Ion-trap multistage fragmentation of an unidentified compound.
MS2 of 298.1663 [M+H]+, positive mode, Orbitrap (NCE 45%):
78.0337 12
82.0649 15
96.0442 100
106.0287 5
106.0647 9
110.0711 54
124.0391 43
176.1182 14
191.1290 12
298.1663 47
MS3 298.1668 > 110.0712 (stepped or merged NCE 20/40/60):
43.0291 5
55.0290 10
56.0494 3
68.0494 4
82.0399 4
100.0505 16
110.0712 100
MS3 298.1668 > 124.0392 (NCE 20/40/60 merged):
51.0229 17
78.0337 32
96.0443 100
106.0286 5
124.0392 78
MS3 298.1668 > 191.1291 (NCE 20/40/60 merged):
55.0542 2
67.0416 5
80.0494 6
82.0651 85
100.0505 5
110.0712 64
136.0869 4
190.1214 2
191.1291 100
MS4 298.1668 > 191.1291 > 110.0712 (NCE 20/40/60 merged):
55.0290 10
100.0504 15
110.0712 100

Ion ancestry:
C16H20N5O+ -(C11H12N2O)-> C5H8N3+
C16H20N5O+ -(C6H5NO)-> C10H15N4+ -(C5H7N)-> C5H8N3+
FORMULA	C16H19N5O
SMILES	O=C(c1ccccn1)N1CCC(c2nnc3n2CCC3)CC1
